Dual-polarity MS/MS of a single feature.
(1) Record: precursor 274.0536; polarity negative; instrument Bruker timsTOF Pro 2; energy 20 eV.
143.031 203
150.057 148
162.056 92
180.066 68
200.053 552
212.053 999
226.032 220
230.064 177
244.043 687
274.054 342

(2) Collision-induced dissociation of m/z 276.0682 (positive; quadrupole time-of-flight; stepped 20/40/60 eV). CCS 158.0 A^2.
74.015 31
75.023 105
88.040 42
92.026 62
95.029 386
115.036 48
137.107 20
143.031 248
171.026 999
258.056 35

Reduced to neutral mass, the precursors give 275.0609 from 274.0536 as [M-H]-, 275.0609 from 276.0682 as [M+H]+.
FORMULA	C11H11F2NO5
FRAGMENTS	from the [M-H]- precursor, 244.043 C10H8F2NO4-, 226.032 C10H6F2NO3-, 212.053 C10H8F2NO2-, 200.053 C9H8F2NO2-, 143.031 C7H5F2O-
SMILES	O=C(NC(CO)C(=O)O)c1cccc(OC(F)F)c1
